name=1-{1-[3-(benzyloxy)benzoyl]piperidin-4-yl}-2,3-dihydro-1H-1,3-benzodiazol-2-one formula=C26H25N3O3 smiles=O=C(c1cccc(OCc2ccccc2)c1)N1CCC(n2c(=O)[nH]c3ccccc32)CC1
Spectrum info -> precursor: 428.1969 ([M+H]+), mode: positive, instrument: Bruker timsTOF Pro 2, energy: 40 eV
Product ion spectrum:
strong (>30%): 211.076 [C14H11O2+]
medium (5-30%): 91.055 [C7H7+] 155.086 [C12H11+] 165.070 [C13H9+] 183.081 [C13H11O+]
weak (<5%): 121.029 [C7H5O2+] 153.070 [C12H9+] 193.065 [C14H9O+]
Collision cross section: 201.5
